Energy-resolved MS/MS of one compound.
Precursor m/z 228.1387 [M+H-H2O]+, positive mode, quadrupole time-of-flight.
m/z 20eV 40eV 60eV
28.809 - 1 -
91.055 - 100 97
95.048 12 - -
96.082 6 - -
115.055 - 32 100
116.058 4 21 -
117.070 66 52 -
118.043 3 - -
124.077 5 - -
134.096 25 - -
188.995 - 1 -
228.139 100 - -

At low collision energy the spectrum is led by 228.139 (C15H18NO+); at high energy, 115.055 (C9H7+) takes over.
fragments	134.096 C9H12N+, 117.070 C9H9+, 115.055 C9H7+, 95.048 C6H7O+, 91.055 C7H7+
formula	C15H19NO2
smiles	O=C(NCC(CO)c1ccccc1)C1CC=CC1
